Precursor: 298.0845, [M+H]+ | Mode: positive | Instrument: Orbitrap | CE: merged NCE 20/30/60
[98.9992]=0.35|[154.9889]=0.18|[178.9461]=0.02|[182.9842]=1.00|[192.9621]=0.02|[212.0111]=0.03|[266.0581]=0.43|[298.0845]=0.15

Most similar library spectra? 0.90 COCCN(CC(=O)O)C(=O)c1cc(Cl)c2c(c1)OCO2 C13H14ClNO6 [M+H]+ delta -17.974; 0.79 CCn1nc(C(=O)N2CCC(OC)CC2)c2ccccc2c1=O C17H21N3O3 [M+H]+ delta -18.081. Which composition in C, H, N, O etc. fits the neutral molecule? C14H16ClNO4. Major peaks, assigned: 266.0581 C13H13ClNO3+, 212.0111 C9H7ClNO3+, 182.9842 C8H4ClO3+, 154.9889 C7H4ClO2+. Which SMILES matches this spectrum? COC1CCN(C(=O)c2ccc(C(=O)O)cc2Cl)CC1.
